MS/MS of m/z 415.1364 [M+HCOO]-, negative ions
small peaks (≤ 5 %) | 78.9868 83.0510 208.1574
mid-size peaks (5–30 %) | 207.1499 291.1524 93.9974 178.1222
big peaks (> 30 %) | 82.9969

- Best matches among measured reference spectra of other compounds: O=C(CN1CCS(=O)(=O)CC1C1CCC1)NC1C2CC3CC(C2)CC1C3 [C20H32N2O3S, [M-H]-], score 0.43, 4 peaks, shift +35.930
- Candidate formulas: C17H26N2O3S2 (-0.8 ppm), C15H20F2N6OS (-1.5 ppm), C14H24F6O2S (-5.2 ppm), C11H20F2N6O6 (-8.2 ppm); 98 CHNOPSFCl formulas within 10 ppm
- Elemental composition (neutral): C17H26N2O3S2
- Best-matching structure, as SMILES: CS(=O)(=O)N1CCCC(C(=O)NC(c2cccs2)C2CCCC2)C1
- Instrument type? Bruker timsTOF Pro 2
- Collision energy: 60 eV
- CCS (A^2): 196.2
